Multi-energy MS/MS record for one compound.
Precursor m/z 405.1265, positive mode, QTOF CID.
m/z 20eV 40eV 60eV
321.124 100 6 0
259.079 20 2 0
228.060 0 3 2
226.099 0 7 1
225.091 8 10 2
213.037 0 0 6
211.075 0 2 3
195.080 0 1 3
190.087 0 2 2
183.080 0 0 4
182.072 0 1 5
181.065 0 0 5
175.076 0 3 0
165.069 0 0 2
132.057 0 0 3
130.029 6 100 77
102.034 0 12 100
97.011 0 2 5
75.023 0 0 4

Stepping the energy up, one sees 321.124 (C19H17N2O3+) lose its lead to 102.034 (C7H4N+).
Which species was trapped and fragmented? [M+H]+
Write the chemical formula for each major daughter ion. 321.124 C19H17N2O3+; 259.079 C15H15O2S+; 130.029 C8H4NO+; 102.034 C7H4N+
What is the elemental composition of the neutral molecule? C23H20N2O3S
Give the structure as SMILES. COc1cc2c(cc1OC)C(c1cccs1)N(C(=O)c1cccc(C#N)c1)CC2
